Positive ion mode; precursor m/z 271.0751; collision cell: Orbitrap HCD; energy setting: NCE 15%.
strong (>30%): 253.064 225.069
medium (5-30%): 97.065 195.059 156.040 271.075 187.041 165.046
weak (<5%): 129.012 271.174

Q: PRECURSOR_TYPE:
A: [M+H]+
Q: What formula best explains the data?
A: C11H14N2O4S
Q: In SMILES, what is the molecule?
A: O=C(NCC1(C(=O)O)CCOCC1)c1cscn1
